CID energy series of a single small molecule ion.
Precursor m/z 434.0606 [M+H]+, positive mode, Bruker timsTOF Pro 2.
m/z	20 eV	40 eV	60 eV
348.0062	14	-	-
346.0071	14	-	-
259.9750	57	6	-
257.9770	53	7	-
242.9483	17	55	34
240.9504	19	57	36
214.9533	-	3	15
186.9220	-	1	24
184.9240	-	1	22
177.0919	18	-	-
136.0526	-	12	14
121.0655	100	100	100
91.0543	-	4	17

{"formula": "C20H20BrNO5", "smiles": "COC(=O)C(C)C(NC(=O)c1cc(Br)c2c(c1)OCCO2)c1ccccc1", "name": "methyl 3-[(8-bromo-2,3-dihydro-1,4-benzodioxin-6-yl)formamido]-2-methyl-3-phenylpropanoate"}
